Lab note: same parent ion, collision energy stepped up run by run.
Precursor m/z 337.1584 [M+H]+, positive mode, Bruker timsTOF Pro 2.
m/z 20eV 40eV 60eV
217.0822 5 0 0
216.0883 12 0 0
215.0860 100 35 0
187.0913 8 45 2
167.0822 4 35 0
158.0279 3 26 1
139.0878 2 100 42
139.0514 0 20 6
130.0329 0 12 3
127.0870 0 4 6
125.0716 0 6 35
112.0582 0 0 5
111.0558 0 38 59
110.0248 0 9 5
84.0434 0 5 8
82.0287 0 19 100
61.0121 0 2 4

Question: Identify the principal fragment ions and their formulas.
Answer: 187.0913 C8H15N2OS+; 167.0822 C8H11N2O2+; 158.0279 C6H8NO2S+; 139.0878 C7H11N2O+; 139.0514 C6H7N2O2+; 130.0329 C5H8NOS+; 125.0716 C6H9N2O+; 111.0558 C5H7N2O+
Question: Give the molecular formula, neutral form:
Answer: C17H24N2O3S
Question: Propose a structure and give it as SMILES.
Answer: CSCCC1NC(=O)N(CCCOc2cc(C)ccc2C)C1=O
